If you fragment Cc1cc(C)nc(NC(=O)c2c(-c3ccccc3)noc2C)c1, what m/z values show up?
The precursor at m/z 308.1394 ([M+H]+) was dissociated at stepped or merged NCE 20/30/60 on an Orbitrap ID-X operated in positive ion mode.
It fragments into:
tall [> 30 %]: 144.044 [C9H6NO+], 308.139 [C18H18N3O2+] | medium [5–30 %]: 43.018, 116.049 [C8H6N+], 123.091 [C7H11N2+], 124.075, 160.076 [C10H10NO+], 186.055 [C11H8NO2+]
